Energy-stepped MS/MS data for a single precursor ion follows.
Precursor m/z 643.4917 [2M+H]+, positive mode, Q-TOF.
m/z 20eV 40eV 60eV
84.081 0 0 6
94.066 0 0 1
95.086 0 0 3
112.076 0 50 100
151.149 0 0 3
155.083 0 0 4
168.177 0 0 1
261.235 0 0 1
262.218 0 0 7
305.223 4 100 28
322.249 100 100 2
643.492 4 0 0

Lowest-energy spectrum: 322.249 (C18H32N3O2+) on top. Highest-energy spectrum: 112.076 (C6H10NO+) on top.
1. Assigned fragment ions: 322.249 C18H32N3O2+; 305.223 C18H29N2O2+; 112.076 C6H10NO+
2. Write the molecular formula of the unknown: C18H31N3O2
3. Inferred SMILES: N(C(=O)C1CCN(C(N)=O)CC1)C1CCC2(CCCCC2)CC1
